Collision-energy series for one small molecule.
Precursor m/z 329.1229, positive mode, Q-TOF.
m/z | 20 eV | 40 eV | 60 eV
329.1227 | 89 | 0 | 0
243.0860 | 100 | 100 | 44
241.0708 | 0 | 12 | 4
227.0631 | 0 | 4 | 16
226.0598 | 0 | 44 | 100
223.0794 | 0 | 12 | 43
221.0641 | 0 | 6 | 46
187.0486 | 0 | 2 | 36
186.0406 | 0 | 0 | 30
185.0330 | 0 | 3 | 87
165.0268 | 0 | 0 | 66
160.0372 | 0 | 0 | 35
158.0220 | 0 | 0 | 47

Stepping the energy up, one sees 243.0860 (C10H10F3N4+) lose its lead to 226.0598 (C10H7F3N3+).
Ionized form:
[M+H]+
What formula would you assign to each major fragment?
243.0860 C10H10F3N4+, 241.0708 C12H9N4O2+, 226.0598 C10H7F3N3+, 223.0794 C10H9F2N4+, 160.0372 C7H5F3N+, 158.0220 C7H3F3N+
What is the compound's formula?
C14H15F3N4O2
Which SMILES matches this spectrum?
COCCC(=O)Nc1cc(-c2n[nH]c(C)n2)cc(C(F)(F)F)c1
